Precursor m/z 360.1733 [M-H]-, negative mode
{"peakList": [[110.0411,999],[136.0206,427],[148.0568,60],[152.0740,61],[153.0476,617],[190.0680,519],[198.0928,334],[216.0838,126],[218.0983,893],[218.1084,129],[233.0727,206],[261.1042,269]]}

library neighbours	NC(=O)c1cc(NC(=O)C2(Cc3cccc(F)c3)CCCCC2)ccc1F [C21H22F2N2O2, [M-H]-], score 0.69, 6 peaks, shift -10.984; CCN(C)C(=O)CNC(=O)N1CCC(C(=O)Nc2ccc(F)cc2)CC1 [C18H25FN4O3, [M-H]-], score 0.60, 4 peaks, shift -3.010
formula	C19H24FN3O3
precursor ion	C19H23FN3O3-
smiles	NC(=O)c1cc(NC(=O)C2CCCCC2C(=O)N2CCCC2)ccc1F
name	2-fluoro-5-[2-(pyrrolidine-1-carbonyl)cyclohexaneamido]benzamide
instrument	Bruker timsTOF Pro 2
collision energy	60 eV
ccs	186.3
